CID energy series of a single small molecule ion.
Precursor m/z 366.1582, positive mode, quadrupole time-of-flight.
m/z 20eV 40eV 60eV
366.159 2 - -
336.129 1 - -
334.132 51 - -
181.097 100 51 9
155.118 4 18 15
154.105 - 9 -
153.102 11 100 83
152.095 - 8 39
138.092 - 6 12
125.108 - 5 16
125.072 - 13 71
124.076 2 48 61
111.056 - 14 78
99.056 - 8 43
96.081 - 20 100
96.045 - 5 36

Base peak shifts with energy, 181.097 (C9H13N2O2+) first, then 96.081 (C6H10N+) at the top of the ramp.
- Precursor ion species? [M+H]+
- Give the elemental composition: C18H24ClN3O3
- Molecular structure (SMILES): COC(CNC(=O)N1CCCC2C(=O)N(C)CC21)c1ccc(Cl)cc1
